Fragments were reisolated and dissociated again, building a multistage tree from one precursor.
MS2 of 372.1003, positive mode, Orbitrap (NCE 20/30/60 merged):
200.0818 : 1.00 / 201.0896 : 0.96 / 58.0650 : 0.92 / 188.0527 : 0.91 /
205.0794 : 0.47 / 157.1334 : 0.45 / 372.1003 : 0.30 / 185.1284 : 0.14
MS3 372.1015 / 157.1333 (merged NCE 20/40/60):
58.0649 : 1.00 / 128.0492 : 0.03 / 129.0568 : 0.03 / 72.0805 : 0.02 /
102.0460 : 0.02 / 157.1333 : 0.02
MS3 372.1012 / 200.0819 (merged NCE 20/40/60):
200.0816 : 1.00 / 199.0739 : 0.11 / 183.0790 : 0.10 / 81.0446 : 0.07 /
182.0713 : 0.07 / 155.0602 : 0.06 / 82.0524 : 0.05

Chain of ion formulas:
C18H18N3O4S+, minus C7H8O3S gives C11H10N3O+
Precursor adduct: [M+H]+. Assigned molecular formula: C18H17N3O4S. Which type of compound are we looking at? Benzenesulfonamides. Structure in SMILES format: COc1ccc(S(=O)(=O)Nc2cccnc2Nc2ccc(O)cc2)cc1.
